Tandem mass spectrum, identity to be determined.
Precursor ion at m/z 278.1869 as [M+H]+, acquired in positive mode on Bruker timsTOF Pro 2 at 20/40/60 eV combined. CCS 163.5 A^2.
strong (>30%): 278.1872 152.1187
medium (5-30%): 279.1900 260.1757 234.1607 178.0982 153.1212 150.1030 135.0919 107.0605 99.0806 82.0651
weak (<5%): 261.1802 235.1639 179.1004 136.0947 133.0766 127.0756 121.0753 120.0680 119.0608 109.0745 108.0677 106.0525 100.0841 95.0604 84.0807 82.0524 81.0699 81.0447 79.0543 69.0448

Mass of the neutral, [M+H]+ basis: 278.1869 - 1.0073 = 277.1796 Da
Q: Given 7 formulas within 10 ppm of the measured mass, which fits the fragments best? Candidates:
C8H23N9S -0.3 ppm, 43%
C15H23N3O2 +2.2 ppm, 84%
C10H24ClN7 +5.2 ppm, 17%
C8H20FN9O +7.7 ppm, 69%
Looks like C15H23N3O2 is the answer: fragments fit, +2.2 ppm, RDBE 6.
Product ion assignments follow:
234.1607 C13H20N3O+, loss of C2H4O
178.0982 C9H12N3O+, loss of C6H12O
152.1187 C8H14N3+, loss of C7H10O2
150.1030 C8H12N3+, loss of C7H12O2
135.0919 C8H11N2+, loss of C7H13NO2
107.0605 C6H7N2+, loss of C9H17NO2
99.0806 C6H11O+, loss of C9H13N3O
The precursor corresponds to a C15H23N3O2 species with structure CC1OCCCC1C(=O)N1CCC(c2ncc[nH]2)CC1.
